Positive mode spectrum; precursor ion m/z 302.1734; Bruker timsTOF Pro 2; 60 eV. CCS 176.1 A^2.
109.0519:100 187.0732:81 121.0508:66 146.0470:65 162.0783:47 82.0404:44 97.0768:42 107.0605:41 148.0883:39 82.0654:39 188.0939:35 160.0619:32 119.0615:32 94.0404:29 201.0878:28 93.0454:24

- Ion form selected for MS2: [M+H]+
- Possible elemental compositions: C16H22F3NO (+2.6 ppm), C14H19N7O (+3.4 ppm), C18H23NO3 (-5.5 ppm), C19H21F2N (+6.4 ppm), C13H26F3NOS (-8.6 ppm); 20 CHNOPSFCl formulas within 10 ppm
- Candidate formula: C14H19N7O
- SMILES: O=C(CN1CCN(c2cncc3ncnn23)CC1)NC1CC1
